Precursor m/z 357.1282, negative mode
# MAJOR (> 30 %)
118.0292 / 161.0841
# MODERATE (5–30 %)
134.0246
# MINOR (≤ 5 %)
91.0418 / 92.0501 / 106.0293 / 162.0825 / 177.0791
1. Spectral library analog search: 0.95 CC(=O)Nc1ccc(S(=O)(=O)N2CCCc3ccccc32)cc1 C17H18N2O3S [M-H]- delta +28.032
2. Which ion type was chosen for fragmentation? [M-H]-
3. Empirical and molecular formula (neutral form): C19H22N2O3S
4. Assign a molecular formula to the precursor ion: C19H21N2O3S-
5. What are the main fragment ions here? 161.0841 C10H11NO-; 118.0292 C7H4NO-; 92.0501 C6H6N-
6. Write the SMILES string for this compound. c12ccccc1CCCN2S(=O)(=O)c1ccc(NC(=O)C(C)C)cc1
7. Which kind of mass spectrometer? Bruker timsTOF Pro 2
8. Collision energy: 60 eV
9. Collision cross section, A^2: 209.4
